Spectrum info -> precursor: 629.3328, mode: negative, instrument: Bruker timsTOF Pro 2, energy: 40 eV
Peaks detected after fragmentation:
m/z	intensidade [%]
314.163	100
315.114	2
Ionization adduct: [2M-H]-
From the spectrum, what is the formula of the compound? C16H21N5O2
Which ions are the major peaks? 314.163 C16H20N5O2-
